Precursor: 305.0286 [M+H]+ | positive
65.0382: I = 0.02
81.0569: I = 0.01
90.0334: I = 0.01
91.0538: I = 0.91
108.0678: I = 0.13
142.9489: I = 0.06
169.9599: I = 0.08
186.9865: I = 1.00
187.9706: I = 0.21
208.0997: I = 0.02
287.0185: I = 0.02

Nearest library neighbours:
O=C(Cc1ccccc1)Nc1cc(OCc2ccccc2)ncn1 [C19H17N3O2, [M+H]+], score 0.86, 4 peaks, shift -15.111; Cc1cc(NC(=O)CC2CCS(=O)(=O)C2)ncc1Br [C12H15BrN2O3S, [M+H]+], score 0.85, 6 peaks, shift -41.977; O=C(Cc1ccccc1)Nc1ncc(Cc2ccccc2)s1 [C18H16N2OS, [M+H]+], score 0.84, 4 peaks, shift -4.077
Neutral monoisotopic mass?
304.0211
Which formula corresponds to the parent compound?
C14H13BrN2O
Does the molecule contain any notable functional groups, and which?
amide; benzene ring; pyridine; aryl bromide
Structure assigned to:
N-(5-bromo-6-methylpyridin-2-yl)-2-phenylacetamide
What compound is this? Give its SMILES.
Cc1nc(NC(=O)Cc2ccccc2)ccc1Br
Instrument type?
Orbitrap ID-X
CE:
NCE 60
